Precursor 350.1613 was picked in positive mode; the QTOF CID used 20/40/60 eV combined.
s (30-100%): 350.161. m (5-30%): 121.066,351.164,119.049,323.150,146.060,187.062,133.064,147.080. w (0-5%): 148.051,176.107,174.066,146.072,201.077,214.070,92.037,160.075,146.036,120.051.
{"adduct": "[M+H]+", "formula": "C19H19N5O2", "smiles": "COc1ccc(CN(C(=O)c2ccc(-n3cncn3)nc2)C2CC2)cc1"}
